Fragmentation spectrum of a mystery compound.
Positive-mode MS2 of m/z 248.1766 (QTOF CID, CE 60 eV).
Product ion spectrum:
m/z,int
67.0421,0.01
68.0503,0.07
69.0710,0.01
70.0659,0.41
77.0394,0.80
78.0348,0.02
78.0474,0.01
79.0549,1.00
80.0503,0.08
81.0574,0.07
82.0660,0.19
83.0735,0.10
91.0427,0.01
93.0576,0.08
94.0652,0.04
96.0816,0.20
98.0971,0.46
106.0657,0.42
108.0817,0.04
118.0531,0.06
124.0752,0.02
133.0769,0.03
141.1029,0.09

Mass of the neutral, [M+H]+ basis: 248.1766 - 1.0073 = 247.1693 Da
Mass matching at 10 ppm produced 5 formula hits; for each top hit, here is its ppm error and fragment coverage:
C11H22FN3O2 -1.1 ppm, 22%
C12H26NO2P -3.2 ppm, 39%
C14H21N3O +3.5 ppm, 81%
C13H26ClNO -3.9 ppm, 13%
C7H18FN9 +9.7 ppm, 50%
The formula C14H21N3O best accounts for the observed fragments, at +3.5 ppm and RDBE 6.
Fragment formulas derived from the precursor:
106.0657 C7H8N+, loss of C7H14N2O
98.0971 C6H12N+, loss of C8H10N2O
79.0549 C6H7+, loss of C8H15N3O
77.0394 C6H5+, loss of C8H17N3O
70.0659 C4H8N+, loss of C10H14N2O
Correct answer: CCc1cccc(C(=O)NC2CCN(C)CC2)n1 with formula C14H21N3O
